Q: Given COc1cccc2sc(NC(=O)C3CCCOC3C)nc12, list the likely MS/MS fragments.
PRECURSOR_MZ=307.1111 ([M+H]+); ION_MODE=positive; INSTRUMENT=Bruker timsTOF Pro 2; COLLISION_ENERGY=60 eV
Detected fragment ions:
low abundance [≤ 5 %]: [96.0037	123.0144	136.0094	191.0280]
less abundant [5–30 %]: [111.0145	139.0093	181.0437	191.9990]
abundant [> 30 %]: [166.0201]
